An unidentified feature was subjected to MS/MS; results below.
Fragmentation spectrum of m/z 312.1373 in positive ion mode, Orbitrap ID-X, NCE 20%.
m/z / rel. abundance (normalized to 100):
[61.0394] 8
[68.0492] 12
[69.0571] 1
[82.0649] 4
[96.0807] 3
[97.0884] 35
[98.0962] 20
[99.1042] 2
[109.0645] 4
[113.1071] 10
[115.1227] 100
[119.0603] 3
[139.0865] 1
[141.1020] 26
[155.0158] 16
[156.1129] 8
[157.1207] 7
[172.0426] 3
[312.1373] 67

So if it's [M+H]+, the molecule itself is 312.1373 - 1.0073 = 311.1300 Da.
Mass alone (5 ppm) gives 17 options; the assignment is C14H21N3O3S, error -1.1 ppm, RDBE 6.
Identify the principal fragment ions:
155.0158 C7H7O2S+, loss of C7H15N3O
141.1020 C7H13N2O+, loss of C7H9NO2S
115.1227 C6H15N2+, loss of C8H7NO3S
98.0962 C6H12N+, loss of C8H10N2O3S
97.0884 C6H11N+, loss of C8H11N2O3S
The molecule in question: tolazamide (C14H21N3O3S), SMILES Cc1ccc(S(=O)(=O)NC(=O)NN2CCCCCC2)cc1.
Assign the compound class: Benzenesulfonamides
